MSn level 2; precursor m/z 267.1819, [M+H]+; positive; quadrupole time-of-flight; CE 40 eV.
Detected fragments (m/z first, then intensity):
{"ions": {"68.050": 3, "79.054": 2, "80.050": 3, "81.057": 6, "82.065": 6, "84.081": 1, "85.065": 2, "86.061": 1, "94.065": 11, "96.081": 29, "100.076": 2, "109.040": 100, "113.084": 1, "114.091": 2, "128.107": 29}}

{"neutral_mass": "266.1743", "fragments": "128.107 C7H14NO+, 109.040 C5H5N2O+, 96.081 C6H10N+, 94.065 C6H8N+, 82.065 C5H8N+, 81.057 C5H7N+", "formula": "C13H22N4O2", "groups": "amide; methoxy; tertiary amine; pyrrolidine; pyrazole", "smiles": "COC1CC(CN(C)C(=O)c2cnn(C)c2)N(C)C1"}
